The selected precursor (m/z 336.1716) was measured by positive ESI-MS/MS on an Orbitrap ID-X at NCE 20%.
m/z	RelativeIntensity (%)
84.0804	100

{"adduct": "[M+H]+", "candidate_formulas": "C9H24ClF2N7O2 (-1.4 ppm), C11H23FN7O2P (+2.5 ppm), C10H22FN9OS (-2.6 ppm), C20H21N3O2 (+2.8 ppm), C12H25N5O4S (+4.8 ppm); 21 CHNOPSFCl formulas within 5 ppm", "formula": "C20H21N3O2", "precursor_ion": "C20H22N3O2+", "rdbe": "12", "smiles": "c1ccc(COc2ccc(-c3noc(CN4CCCC4)n3)cc2)cc1", "name": "3-(4-(benzyloxy)phenyl)-5-(pyrrolidin-1-ylmethyl)-1,2,4-oxadiazole"}
